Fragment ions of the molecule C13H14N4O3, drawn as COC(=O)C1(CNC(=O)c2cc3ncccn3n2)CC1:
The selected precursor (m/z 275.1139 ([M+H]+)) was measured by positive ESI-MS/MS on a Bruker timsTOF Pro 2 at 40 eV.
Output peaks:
81.035 = 4 "C5H5O+"
99.045 = 7 "C5H7O2+"
118.041 = 4 "C6H4N3+"
145.052 = 13 "C7H5N4+"
146.036 = 100 "C7H4N3O+"
